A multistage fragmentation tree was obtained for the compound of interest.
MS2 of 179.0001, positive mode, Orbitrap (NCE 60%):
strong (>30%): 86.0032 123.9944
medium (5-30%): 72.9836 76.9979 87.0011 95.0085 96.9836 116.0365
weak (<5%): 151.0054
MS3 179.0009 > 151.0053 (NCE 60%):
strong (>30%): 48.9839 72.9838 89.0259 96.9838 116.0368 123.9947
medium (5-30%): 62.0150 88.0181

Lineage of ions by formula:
C8H4ClN2O+ -(CO)-> C7H4ClN2+
Question: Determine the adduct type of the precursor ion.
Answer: [M+H-H2O]+
Question: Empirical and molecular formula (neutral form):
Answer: C8H5ClN2O2
Question: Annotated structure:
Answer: O=C(O)c1ncn2cc(Cl)ccc12
